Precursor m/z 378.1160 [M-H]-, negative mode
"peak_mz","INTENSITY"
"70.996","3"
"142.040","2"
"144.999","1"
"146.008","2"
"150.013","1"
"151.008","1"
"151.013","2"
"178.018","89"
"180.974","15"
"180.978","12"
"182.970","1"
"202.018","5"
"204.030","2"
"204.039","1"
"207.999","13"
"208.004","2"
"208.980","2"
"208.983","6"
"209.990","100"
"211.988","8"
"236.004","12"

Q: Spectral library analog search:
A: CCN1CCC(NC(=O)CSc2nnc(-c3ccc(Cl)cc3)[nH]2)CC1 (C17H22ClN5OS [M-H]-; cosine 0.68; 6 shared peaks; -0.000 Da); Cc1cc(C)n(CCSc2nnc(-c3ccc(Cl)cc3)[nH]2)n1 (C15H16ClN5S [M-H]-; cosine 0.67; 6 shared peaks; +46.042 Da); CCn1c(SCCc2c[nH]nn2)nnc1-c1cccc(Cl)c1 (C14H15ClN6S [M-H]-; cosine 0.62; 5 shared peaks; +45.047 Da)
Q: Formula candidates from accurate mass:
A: C17H22ClN5OS (-0.2 ppm), C10H27ClN5O4PS (+6.0 ppm), C14H26ClN5OS2 (-9.1 ppm); 119 CHNOPSFCl formulas within 10 ppm
Q: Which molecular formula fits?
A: C17H22ClN5OS
Q: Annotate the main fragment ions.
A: 209.990 C8H5ClN3S-; 178.018 C8H5ClN3-
Q: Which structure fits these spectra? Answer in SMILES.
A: CCN1CCN(C(=O)C(C)Sc2nnc(-c3ccc(Cl)cc3)[nH]2)CC1
Q: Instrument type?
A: Bruker timsTOF Pro 2
Q: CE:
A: 60 eV
Q: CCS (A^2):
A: 193.1
